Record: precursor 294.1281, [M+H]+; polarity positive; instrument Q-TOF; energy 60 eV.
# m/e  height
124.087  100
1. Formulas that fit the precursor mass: C13H24ClNO2S (-2.7 ppm), C14H19N3O2S (+3.5 ppm), C12H21FNO4P (+5.5 ppm); 28 CHNOPSFCl formulas within 10 ppm
2. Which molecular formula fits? C14H19N3O2S
3. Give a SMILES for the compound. CCc1nnc(CS(=O)(=O)c2ccc(C)c(C)c2)n1C
4. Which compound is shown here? 3-[(3,4-dimethylbenzenesulfonyl)methyl]-5-ethyl-4-methyl-4H-1,2,4-triazole
